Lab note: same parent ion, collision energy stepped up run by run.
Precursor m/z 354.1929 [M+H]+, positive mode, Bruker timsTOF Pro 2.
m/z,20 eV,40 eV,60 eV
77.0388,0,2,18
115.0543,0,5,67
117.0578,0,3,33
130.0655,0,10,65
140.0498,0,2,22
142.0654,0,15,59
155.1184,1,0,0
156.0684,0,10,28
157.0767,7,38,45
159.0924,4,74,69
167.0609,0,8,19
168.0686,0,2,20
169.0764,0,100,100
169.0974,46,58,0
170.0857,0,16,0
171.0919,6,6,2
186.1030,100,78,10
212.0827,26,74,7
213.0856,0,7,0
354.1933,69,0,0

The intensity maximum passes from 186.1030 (C11H12N3+) at low energy to 169.0764 (C11H9N2+) at high energy.
fragments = 212.0827 C12H10N3O+; 186.1030 C11H12N3+; 170.0857 C11H10N2+; 169.0974 C8H13N2O2+; 169.0764 C11H9N2+; 168.0686 C11H8N2+; 167.0609 C11H7N2+; 159.0924 C10H11N2+
formula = C19H23N5O2
smiles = O=C1CC(CNC(=O)N2Cc3cnn(-c4ccccc4)c3C2)CCN1C
